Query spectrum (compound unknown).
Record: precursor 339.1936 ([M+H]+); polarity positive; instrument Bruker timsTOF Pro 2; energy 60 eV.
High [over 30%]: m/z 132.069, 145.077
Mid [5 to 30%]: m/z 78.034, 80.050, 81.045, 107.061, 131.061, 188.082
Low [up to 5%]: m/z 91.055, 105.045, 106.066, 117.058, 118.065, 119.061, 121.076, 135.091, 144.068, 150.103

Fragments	188.082 C10H10N3O+, 145.077 C9H9N2+, 132.069 C8H8N2+
Formula	C18H22N6O
Name	N-(2-{imidazo[1,2-a]pyridin-2-yl}ethyl)-2-(1H-pyrazol-4-yl)piperidine-1-carboxamide
Smiles	O=C(NCCc1cn2ccccc2n1)N1CCCCC1c1cn[nH]c1
